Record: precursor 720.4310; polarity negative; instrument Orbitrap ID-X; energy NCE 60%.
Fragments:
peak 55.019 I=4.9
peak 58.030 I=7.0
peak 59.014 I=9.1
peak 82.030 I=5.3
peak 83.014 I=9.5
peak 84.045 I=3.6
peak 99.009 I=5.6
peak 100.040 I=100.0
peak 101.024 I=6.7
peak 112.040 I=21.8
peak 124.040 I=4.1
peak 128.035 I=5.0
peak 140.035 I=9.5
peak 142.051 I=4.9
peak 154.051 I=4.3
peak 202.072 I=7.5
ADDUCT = [M+HCOO]-
FORMULA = C38H61NO9
NP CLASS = Terpenoids / Triterpenoids
SMILES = CC(=O)NC1C(OC2CCC3(C)C(CCC4(C)C3CC=C3C5CC(C)(C)CCC5(C(=O)O)C(O)CC34C)C2(C)C)OC(CO)C(O)C1O
